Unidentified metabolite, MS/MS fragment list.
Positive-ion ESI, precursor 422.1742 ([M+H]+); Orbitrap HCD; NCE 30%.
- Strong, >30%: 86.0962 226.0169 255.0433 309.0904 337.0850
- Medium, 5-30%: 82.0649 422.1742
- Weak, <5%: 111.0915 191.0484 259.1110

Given [M+H]+, one obtains M = 422.1742 - 1.0073 = 421.1669 Da.
Elemental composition C20H27N3O5S (-0.5 ppm, RDBE 9), picked from 75 formulas within 5 ppm.
Subformula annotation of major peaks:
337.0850 C15H17N2O5S+, loss of C5H11N
309.0904 C14H17N2O4S+, loss of C6H11NO
259.1110 C11H19N2O3S+, loss of C9H9NO2
255.0433 C10H11N2O4S+, loss of C10H17NO
226.0169 C9H8NO4S+, loss of C11H20N2O
86.0962 C5H12N+, loss of C15H16N2O5S
82.0649 C5H8N+, loss of C15H20N2O5S
Parts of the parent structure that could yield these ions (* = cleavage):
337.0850 *C(=O)C1CCN(S(=O)(=O)c2ccc3c(c2)NC(=O)C(C)O3)CC1
309.0904 *C1CCN(S(=O)(=O)c2ccc3c(c2)NC(=O)C(C)O3)CC1
259.1110 *S(=O)(=O)N1CCC(C(=O)NC2CCCC2)CC1
226.0169 *S(=O)(=O)c1ccc2c(c1)NC(=O)C(C)O2
Conclusion: N-cyclopentyl-1-[(2-methyl-3-oxo-3,4-dihydro-2H-1,4-benzoxazin-6-yl)sulfonyl]piperidine-4-carboxamide, C20H27N3O5S, CC1Oc2ccc(S(=O)(=O)N3CCC(C(=O)NC4CCCC4)CC3)cc2NC1=O.
